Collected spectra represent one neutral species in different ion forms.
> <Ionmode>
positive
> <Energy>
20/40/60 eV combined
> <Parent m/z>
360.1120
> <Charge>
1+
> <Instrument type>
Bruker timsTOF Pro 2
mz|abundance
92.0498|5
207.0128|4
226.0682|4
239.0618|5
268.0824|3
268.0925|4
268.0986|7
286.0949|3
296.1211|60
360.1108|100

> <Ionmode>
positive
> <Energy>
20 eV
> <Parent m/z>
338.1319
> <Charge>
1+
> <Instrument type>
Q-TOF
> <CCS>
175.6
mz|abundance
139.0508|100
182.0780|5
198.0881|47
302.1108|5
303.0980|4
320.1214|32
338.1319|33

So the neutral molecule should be 337.1228 from 360.1120 as [M+Na]+; 337.1246 from 338.1319 as [M+H]+.
1. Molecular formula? C16H17F2N3O3
2. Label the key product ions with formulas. from the [M+H]+ precursor, 320.1214 C16H16F2N3O2+, 302.1108 C16H14F2N3O+, 198.0881 C8H12N3O3+, 182.0780 C10H10F2N+
3. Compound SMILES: c1c(C(=O)N2CC(O)CC2c2cc(F)ccc2F)nn(C)c1OC
